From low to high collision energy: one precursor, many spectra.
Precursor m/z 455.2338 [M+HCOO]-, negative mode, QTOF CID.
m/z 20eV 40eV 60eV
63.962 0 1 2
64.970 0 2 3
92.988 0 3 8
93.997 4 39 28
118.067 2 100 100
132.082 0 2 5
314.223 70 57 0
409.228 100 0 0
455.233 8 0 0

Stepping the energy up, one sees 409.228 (C20H33N4O3S-) lose its lead to 118.067 (C8H8N-).
Label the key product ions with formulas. 409.228 C20H33N4O3S-, 314.223 C19H28N3O-, 118.067 C8H8N-, 93.997 CH4NO2S-. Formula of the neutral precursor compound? C20H34N4O3S. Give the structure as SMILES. CN(C)C1(CNC(=O)NCc2ccc(CS(=O)(=O)NC)cc2)CCCCCC1. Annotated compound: 1-{[1-(dimethylamino)cycloheptyl]methyl}-3-({4-[(methylsulfamoyl)methyl]phenyl}methyl)urea.
